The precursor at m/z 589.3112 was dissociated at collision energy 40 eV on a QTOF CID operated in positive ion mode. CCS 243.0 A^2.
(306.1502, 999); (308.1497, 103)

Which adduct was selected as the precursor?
[2M+Na]+
Determine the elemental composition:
C15H25NO2S
Best-matching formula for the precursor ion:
C30H50N2NaO4S2+
Fragment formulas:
306.1502 C15H25NNaO2S+
